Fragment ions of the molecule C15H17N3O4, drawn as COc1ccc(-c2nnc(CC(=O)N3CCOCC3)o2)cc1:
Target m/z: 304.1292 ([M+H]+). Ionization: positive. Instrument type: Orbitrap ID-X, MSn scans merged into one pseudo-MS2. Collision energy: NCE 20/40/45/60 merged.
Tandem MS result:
Tall: [135.0439, 304.1291]
Medium: [42.0338, 51.0230, 64.0307, 70.0285, 76.0306, 77.0385, 88.0754, 92.0256, 95.0490, 114.0546, 119.0490, 133.0520, 146.0599, 174.0549, 217.0609]
Short: [70.0648, 105.0446, 149.0707]
